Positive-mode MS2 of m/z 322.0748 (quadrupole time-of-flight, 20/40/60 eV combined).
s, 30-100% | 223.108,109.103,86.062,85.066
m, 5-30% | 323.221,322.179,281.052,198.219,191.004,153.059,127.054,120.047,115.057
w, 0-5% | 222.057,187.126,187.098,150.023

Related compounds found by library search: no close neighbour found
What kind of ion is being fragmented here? [M+H]+
Possible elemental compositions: C15H15NO5S (+1.3 ppm), C10H10F3N5O4 (-3.0 ppm), C13H12ClF4N3 (+6.0 ppm), C7H18Cl2FN7S (-9.4 ppm); 72 CHNOPSFCl formulas within 10 ppm
Which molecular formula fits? C15H15NO5S
SMILES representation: O=C(O)C1COCCN1S(=O)(=O)c1cccc2ccccc12
